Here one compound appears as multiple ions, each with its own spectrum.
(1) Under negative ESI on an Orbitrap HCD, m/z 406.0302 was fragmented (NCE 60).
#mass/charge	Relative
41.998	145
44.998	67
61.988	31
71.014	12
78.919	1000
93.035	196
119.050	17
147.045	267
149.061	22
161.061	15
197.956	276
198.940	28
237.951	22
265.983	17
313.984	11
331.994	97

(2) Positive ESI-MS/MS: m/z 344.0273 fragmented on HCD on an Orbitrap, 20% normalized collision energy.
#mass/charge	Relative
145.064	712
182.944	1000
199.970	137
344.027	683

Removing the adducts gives 361.0320 from 406.0302 as [M+HCOO]-; 361.0306 from 344.0273 as [M+H-H2O]+.
What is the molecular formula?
C17H16BrNO3
What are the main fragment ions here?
from the [M+HCOO]- precursor, 197.956 C7H5BrNO-; 147.045 C9H7O2-; 93.035 C6H5O-; 78.919 Br-; 41.998 CNO-
Annotation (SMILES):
O=C(NCC1(O)CCOc2ccccc21)c1cccc(Br)c1
